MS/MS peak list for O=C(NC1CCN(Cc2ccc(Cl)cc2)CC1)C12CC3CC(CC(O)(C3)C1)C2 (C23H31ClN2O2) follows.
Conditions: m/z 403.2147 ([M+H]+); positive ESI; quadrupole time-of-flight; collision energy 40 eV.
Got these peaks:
- strong, >30%: 125.0157 151.1124 208.0893 403.2149
- medium, 5-30%: 82.0651 93.0699 107.0858 133.1019 261.1966 262.1824
Collision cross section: 201.5
